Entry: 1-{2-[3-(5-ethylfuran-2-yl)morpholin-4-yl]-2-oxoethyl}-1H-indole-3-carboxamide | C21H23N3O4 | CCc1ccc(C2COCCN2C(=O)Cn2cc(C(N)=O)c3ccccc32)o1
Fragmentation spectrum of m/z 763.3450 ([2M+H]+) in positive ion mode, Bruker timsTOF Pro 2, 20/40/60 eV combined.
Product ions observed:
121.065/12%
130.066/11%
139.077/3%
173.072/8%
201.103/17%
215.119/4%
227.082/19%
229.097/3%
243.113/22%
244.109/21%
262.118/2%
269.093/3%
272.102/3%
286.119/35%
365.150/13%
382.177/100%
